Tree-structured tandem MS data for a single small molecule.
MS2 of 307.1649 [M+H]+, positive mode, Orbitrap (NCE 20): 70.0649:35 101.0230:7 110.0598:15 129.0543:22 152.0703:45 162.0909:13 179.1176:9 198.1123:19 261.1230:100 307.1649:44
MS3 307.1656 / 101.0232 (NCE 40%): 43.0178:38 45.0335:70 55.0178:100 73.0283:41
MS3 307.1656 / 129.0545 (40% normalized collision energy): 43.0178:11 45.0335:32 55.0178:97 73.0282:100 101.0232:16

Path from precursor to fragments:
C16H23N2O4+, minus C12H18N2O gives C4H5O3+
C16H23N2O4+, minus C10H14N2O gives C6H9O3+
FORMULA: C16H22N2O4
SMILES: CCOC(=O)CCC(=O)N1CCC(Oc2ccc(C)cn2)C1
